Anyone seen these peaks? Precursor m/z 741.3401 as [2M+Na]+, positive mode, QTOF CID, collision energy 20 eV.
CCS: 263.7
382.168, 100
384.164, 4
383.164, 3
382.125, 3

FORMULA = C20H26ClN3O
